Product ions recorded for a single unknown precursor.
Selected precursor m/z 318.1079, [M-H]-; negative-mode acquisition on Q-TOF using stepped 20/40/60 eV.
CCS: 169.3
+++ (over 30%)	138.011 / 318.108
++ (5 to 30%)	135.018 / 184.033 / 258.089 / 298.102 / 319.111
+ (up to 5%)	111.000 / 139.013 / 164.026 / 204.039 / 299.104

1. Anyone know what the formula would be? C13H16F3N3O3
2. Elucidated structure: [nH]1cnc(C(=O)NC2CC(O)C23CCOCC3)c1C(F)(F)F
